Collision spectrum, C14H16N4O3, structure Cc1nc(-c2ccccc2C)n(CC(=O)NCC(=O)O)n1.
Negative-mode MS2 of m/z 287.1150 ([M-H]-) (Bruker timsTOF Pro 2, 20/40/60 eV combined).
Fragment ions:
+++, above 30% of base peak: m/z 172.088,186.103,287.115
++, 5-30%: m/z 74.024,116.050,129.058,171.080,184.088,212.083,243.125
CCS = 181.9
